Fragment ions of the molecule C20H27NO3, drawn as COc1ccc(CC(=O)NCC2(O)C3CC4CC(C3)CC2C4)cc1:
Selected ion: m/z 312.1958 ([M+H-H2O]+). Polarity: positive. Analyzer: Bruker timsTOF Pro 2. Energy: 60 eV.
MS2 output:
77.0386 (16), 78.0463 (10), 91.0546 (30), 105.0704 (11), 119.0860 (21), 121.0652 (100), 147.1171 (9), 164.1440 (42)
CCS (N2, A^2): 180.0
